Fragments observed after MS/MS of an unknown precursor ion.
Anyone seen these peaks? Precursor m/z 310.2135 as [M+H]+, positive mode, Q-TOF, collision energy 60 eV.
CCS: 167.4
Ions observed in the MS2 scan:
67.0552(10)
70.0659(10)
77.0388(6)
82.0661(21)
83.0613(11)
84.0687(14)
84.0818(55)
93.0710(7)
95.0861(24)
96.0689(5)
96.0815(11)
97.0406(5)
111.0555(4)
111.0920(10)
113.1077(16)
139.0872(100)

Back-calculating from [M+H]+, 310.2135 - 1.0073 yields a neutral mass of 309.2062 Da.
10 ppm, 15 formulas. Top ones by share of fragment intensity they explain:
C16H27N3O3 +3.2 ppm, 58%
C9H24FN9O2 +8.2 ppm, 25%
C11H25F2N7O -8.5 ppm, 25%
Top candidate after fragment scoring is C16H27N3O3 at +3.2 ppm with RDBE 5.
Working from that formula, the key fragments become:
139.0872 C7H11N2O+, loss of C9H17NO2
113.1077 C6H13N2+, loss of C10H15NO3
95.0861 C7H11+, loss of C9H17N3O3
84.0818 C5H10N+, loss of C11H18N2O3
84.0687 C4H8N2+, loss of C12H20NO3
83.0613 C4H7N2+, loss of C12H21NO3
82.0661 C5H8N+, loss of C11H20N2O3
Rough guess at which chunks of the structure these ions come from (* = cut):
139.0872 *N1CCN(C2CC2)C(=O)C1
95.0861 *CC1CCC(*)CC1
84.0818 *CCN(*)C1CC1
82.0661 *CCN(*)C1CC1
Hence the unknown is COC1CCC(CNC(=O)N2CCN(C3CC3)C(=O)C2)CC1, corresponding to C16H27N3O3.
